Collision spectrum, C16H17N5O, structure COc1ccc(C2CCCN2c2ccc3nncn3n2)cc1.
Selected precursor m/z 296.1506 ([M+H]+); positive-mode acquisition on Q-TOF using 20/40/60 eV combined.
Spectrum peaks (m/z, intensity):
# Product m/z,I(rel) [%]
91.0548,5.9
94.0405,2.6
121.0512,44.8
128.0623,2.5
129.0701,2.4
131.0495,3.3
136.0622,2.2
144.0575,2.4
146.0730,4.3
148.0627,6.5
149.0699,5.1
161.0957,6.1
188.0937,2.4
296.1515,100.0
CCS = 172.7
